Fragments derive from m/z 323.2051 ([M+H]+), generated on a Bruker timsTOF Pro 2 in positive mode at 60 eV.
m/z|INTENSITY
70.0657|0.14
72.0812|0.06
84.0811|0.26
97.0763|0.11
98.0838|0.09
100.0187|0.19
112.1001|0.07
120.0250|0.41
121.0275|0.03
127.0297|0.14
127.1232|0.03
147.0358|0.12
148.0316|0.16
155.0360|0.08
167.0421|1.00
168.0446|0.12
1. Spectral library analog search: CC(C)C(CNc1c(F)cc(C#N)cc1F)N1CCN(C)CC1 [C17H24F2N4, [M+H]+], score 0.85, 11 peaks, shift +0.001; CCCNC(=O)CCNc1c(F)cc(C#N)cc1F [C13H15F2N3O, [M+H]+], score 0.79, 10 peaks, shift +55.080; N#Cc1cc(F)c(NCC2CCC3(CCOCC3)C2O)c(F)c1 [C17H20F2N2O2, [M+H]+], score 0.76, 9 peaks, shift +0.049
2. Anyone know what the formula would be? C17H24F2N4
3. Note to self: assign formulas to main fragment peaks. 167.0421 C8H5F2N2+; 127.0297 C8H3N2+; 120.0250 C7H3FN+; 100.0187 C7H2N+; 84.0811 C5H10N+
4. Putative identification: 4-({2-[(4-ethylpiperazin-1-yl)methyl]propyl}amino)-3,5-difluorobenzonitrile
5. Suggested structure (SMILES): CCN1CCN(CC(C)CNc2c(F)cc(C#N)cc2F)CC1
